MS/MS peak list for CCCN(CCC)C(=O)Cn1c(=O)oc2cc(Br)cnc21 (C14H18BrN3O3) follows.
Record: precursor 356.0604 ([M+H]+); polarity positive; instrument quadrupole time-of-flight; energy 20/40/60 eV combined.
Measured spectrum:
m/z, relative abundance
102.128, 29
155.945, 69
182.956, 48
226.946, 48
356.061, 100
